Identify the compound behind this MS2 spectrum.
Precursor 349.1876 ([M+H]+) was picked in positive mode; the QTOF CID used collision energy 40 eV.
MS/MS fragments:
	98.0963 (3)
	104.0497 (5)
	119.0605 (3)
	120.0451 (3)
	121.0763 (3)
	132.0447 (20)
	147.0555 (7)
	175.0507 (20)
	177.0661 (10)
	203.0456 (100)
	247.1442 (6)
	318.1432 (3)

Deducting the [M+H]+ adduct from the precursor gives 349.1876 - 1.0073 = 348.1803 Da.
39 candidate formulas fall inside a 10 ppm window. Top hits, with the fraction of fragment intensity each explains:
C10H24N10O2S -0.3 ppm, 67%
C9H26ClFN8O3 +0.8 ppm, 55%
C17H24N4O4 +1.6 ppm, 98%
C15H26F2N4OS +2.3 ppm, 64%
C12H25ClN8O2 +4.1 ppm, 63%
Given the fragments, C17H24N4O4 is the most plausible formula (+1.6 ppm; RDBE 8).
Fragment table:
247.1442 C14H19N2O2+, loss of C3H6N2O2
203.0456 C10H7N2O3+, loss of C7H18N2O
177.0661 C9H9N2O2+, loss of C8H16N2O2
175.0507 C9H7N2O2+, loss of C8H18N2O2
147.0555 C8H7N2O+, loss of C9H18N2O3
132.0447 C8H6NO+, loss of C9H19N3O3
104.0497 C7H6N+, loss of C10H19N3O4
Structure: C1CCC(CO)CN1C(=O)c1cccc(NCC(=O)NC(=O)NC)c1 (C17H24N4O4).
